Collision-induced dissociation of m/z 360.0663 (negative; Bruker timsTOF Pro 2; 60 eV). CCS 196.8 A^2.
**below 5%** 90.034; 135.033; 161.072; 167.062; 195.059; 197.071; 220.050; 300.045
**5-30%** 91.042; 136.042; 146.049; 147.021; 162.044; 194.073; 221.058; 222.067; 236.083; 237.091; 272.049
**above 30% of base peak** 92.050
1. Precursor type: [M-H]-
2. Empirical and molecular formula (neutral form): C16H15N3O5S
3. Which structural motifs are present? carboxylic acid; aniline nitrogen; sulfonamide; benzene ring; imidazole
4. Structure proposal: Cn1c(=O)n(C)c2cc(S(=O)(=O)Nc3ccc(C(=O)O)cc3)ccc21
5. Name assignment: 4-(1,3-dimethyl-2-oxo-2,3-dihydro-1H-1,3-benzodiazole-5-sulfonamido)benzoic acid
